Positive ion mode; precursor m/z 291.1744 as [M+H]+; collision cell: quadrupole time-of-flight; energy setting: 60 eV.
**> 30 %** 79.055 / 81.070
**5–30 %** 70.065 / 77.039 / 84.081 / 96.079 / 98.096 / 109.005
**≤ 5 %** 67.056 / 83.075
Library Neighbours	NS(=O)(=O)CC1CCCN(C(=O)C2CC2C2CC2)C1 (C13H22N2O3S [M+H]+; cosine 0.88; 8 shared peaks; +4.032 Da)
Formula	C13H26N2O3S
Fragments	98.096 C6H12N+; 96.079 C6H10N+; 84.081 C5H10N+; 81.070 C6H9+; 79.055 C6H7+; 77.039 C6H5+; 70.065 C4H8N+; 67.056 C5H7+
Smiles	C1(NS(=O)(=O)N2CCCCCC2)CCC(OC)CC1
